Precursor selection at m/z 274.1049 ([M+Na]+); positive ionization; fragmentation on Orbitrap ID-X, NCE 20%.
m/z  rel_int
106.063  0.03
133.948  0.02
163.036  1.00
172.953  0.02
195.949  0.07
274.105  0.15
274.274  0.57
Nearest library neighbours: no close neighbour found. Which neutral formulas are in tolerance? C13H17NO4 (-0.3 ppm), C11H19F2NOS (+0.5 ppm), C8H18ClN5O2 (+3.1 ppm), C7H18N5O3P (+3.8 ppm), C10H18FNO5 (-4.9 ppm). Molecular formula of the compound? C13H17NO4. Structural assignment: Cc1cc(C)c(C(=O)N2CCCCC2C(=O)O)o1.
